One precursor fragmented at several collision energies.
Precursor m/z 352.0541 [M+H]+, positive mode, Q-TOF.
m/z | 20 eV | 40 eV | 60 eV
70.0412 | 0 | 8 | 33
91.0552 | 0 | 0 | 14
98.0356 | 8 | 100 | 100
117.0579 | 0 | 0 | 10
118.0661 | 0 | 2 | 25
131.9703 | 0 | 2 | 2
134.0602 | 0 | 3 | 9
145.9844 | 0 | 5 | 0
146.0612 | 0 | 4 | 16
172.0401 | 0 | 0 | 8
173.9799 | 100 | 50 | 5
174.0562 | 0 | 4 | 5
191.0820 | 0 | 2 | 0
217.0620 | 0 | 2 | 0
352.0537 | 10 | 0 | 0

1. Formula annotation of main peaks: 173.9799 C4H4N3OS2+, 146.0612 C9H8NO+, 118.0661 C8H8N+, 91.0552 C7H7+
2. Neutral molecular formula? C13H13N5O3S2
3. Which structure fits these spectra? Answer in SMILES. NC(=O)C1CN(C(=O)CSc2nnc(N)s2)c2ccccc2O1
